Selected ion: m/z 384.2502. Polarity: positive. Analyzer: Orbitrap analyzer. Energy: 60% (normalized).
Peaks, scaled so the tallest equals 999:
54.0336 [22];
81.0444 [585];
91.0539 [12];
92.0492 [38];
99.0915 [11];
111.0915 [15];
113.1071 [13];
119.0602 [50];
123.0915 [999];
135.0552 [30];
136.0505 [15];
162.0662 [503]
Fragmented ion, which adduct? [M+H]+
Molecular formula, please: C20H29N7O
What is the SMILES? CCCn1cc(CN2CCCN(C(=O)Nc3ccc(C4CC4)nn3)CC2)cn1
